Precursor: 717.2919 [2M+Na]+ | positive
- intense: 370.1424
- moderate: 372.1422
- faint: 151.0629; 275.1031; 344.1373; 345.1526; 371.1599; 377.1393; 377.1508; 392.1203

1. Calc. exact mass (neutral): 347.1515
2. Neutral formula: C14H25N3O5S
3. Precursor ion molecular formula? C28H50N6NaO10S2+
4. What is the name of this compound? 1-[(2-cyano-2-methylethyl)(ethyl)sulfamoyl]-4-(methoxymethyl)piperidine-4-carboxylic acid
5. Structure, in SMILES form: CCN(CC(C)C#N)S(=O)(=O)N1CCC(COC)(C(=O)O)CC1
6. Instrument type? Bruker timsTOF Pro 2
7. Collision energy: 40 eV
8. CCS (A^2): 256.5
